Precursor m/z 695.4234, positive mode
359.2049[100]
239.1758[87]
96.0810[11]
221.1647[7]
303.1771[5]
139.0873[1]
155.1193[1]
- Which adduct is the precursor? [2M+Na]+
- What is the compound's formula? C17H28N4O3
- MS2 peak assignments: 359.2049 C17H28N4NaO3+; 239.1758 C13H23N2O2+; 221.1647 C13H21N2O+; 96.0810 C6H10N+
- Can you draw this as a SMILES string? CCc1nc(CN2CCCC(NC(=O)CC3(O)CCCC3)C2)no1
- Which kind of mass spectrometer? Bruker timsTOF Pro 2
- Energy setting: stepped 20/40/60 eV
- CCS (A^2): 268.5
